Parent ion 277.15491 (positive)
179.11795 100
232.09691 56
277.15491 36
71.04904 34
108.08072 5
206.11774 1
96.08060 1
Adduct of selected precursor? [M+H]+. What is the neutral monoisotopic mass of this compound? 276.1474. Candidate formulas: C15H20N2O3 (+0.9 ppm), C8H20N8OS (-1.6 ppm), C13H22F2N2S (+1.7 ppm), C12H21FN2O4 (-3.3 ppm); 6 CHNOPSFCl formulas within 5 ppm. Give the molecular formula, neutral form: C15H20N2O3. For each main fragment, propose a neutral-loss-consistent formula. 232.09691 C13H14NO3+; 179.11795 C10H15N2O+; 71.04904 C4H7O+. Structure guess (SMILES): CCNC(=O)c1ccc(C)c(NC(=O)C2CCCO2)c1. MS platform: Orbitrap ID-X. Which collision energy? 20% (normalized).
